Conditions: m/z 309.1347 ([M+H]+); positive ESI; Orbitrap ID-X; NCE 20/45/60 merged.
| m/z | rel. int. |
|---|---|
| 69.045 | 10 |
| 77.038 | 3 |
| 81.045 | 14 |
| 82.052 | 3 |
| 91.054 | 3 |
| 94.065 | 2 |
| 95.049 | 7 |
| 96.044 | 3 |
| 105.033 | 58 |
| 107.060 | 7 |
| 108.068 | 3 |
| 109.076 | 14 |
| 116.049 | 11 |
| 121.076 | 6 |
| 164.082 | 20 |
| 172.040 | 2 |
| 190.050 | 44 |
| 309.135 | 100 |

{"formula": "C17H16N4O2", "groups": "amide; benzene ring; imidazole", "name": "3-{3-[(1H-imidazol-1-yl)methyl]azetidine-1-carbonyl}-5-phenyl-1,2-oxazole", "smiles": "O=C(c1cc(-c2ccccc2)on1)N1CC(Cn2ccnc2)C1"}
